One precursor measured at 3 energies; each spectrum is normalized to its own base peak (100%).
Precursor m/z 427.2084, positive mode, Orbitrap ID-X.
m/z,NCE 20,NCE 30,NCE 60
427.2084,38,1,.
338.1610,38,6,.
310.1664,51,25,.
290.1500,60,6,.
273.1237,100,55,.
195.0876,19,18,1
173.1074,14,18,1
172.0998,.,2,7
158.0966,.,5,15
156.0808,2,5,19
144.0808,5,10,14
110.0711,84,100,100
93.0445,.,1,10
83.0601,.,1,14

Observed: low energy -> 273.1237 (C15H17N2O3+) base peak; high energy -> 110.0711 (C5H8N3+) base peak.
{"adduct": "[M+H]+", "fragments": "338.1610 C18H20N5O2+, 310.1664 C17H20N5O+, 290.1500 C15H20N3O3+, 273.1237 C15H17N2O3+, 195.0876 C8H11N4O2+, 173.1074 C11H13N2+, 158.0966 C11H12N+, 156.0808 C11H10N+", "formula": "C21H26N6O4", "smiles": "Cc1[nH]c2ccccc2c1CC(NC(=O)C(N)Cc1cnc[nH]1)C(=O)NC(C)C(=O)O", "name": "His-[D-2-ME-Trp]-Ala"}
